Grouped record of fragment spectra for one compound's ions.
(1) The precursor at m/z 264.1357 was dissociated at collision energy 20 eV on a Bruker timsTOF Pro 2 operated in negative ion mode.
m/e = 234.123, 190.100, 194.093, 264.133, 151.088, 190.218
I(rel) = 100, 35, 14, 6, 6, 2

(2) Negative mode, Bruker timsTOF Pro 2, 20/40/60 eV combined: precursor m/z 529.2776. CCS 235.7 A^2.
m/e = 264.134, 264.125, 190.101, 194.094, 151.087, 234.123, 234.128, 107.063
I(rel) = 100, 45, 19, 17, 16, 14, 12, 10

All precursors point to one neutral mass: 265.1430 from 264.1357 as [M-H]-, 265.1424 from 529.2776 as [2M-H]-.
Provide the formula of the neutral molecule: C13H19N3O3. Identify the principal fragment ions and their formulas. from the [2M-H]- precursor, 264.134 C13H18N3O3-; 234.123 C12H16N3O2-; 194.094 C9H12N3O2-; 151.087 C8H11N2O-; 107.063 C6H7N2-. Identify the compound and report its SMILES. C1(C)OC(C)Cc2c(C(=O)NC3(C)COC3)n[nH]c21.
